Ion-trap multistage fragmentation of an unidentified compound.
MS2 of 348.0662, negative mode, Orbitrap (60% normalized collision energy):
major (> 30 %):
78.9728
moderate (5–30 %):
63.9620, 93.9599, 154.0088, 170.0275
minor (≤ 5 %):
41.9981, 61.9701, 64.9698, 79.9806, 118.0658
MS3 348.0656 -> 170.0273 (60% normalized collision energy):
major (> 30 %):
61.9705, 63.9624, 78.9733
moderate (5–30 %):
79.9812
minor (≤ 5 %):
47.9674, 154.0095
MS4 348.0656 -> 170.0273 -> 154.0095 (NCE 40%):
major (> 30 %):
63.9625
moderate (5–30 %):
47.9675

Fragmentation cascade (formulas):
C15H14N3O5S- -(C8H6N2O3)-> C7H8NO2S- -(H2N)-> C7H6O2S-
adduct: [M-H]-
formula: C15H15N3O5S
smiles: c1cc(CCNC(=O)c2ccnc(C(=O)O)c2)ccc1S(N)(=O)=O
